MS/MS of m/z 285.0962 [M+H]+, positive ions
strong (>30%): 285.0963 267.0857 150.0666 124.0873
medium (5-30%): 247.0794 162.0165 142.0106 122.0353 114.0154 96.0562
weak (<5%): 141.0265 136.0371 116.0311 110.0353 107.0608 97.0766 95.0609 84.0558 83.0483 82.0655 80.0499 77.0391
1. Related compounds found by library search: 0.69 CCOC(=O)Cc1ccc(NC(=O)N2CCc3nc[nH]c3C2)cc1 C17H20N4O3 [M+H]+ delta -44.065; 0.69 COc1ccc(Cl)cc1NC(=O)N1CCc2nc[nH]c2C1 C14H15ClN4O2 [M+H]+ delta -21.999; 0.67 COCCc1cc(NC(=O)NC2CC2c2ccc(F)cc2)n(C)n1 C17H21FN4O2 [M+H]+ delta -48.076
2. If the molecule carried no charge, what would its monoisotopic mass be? 284.0885
3. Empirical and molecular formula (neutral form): C12H11F3N4O
4. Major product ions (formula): 267.0857 C12H10F3N4+, 150.0666 C7H8N3O+, 142.0106 C6H2F2NO+, 124.0873 C6H10N3+, 122.0353 C5H4N3O+
5. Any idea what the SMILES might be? O=C(Nc1cc(C2CC2)n[nH]1)c1ccc(C(F)(F)F)[nH]1
6. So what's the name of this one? N-(3-cyclopropyl-1H-pyrazol-5-yl)-5-(trifluoromethyl)-1H-pyrrole-2-carboxamide
7. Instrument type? Bruker timsTOF Pro 2
8. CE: 20/40/60 eV combined
9. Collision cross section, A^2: 166.2
